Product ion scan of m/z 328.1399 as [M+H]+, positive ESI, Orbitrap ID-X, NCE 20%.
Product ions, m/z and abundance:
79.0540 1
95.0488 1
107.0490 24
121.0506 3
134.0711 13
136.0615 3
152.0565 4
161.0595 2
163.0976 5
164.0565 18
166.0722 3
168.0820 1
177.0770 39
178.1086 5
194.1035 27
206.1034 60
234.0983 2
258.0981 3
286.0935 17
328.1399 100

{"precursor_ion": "C16H18N5O3+", "formula": "C16H17N5O3", "rdbe": "11", "groups": "amide, benzene ring, pyrazole", "smiles": "CC(C)n1nccc1-c1nnc(NC(=O)COc2ccccc2)o1"}
